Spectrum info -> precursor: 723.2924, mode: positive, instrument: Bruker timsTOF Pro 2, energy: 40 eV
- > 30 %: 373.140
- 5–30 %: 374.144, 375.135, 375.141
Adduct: [2M+Na]+
Formula: C17H23ClN4O2
